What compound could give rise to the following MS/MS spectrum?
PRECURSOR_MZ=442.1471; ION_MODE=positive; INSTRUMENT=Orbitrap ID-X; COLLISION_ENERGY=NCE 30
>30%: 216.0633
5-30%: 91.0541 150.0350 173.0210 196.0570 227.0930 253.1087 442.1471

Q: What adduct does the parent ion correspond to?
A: [M+H]+
Q: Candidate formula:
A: C22H18F3N5O2
Q: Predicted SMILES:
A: O=C(NCCn1ncc2c(=O)n(Cc3ccccc3)cnc21)c1ccccc1C(F)(F)F
